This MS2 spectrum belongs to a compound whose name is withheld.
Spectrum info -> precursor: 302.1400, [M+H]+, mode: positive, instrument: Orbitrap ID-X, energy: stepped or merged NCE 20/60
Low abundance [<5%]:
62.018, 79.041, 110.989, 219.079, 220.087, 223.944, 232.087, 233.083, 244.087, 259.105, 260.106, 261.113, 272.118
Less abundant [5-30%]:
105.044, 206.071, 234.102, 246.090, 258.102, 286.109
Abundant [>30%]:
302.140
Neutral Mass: 301.1327
Precursor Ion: C18H16N5+
Fragments: 286.109 C17H12N5+, 206.071 C13H8N3+
Formula: C18H15N5
Rdbe: 14
Groups: benzene ring, pyridine, pyrazole, pyrimidine
Smiles: c1(-c2cccnc2)nc(-n2nc(C)cc2C)c2ccccc2n1
